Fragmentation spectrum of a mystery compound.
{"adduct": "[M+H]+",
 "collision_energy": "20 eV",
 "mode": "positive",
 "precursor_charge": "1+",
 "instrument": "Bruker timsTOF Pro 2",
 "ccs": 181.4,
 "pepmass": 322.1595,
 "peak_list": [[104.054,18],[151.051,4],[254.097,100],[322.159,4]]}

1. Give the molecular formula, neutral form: C16H23N3O2S
2. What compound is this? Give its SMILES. O=C(NCc1ccnc(OC2CCCC2)c1)N1CCSCC1
